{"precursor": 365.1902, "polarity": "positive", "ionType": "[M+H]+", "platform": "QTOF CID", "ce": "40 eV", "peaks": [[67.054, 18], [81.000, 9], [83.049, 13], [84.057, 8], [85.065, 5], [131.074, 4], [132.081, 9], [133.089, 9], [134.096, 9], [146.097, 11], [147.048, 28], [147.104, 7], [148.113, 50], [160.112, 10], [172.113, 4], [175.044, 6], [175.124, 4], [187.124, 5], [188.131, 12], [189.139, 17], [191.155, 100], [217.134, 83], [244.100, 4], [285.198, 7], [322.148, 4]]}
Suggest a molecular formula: C19H28N2O3S. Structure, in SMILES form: Cc1ccc(C)c(N2CCN(C(=O)CC3(CS(C)(=O)=O)CC3)CC2)c1.
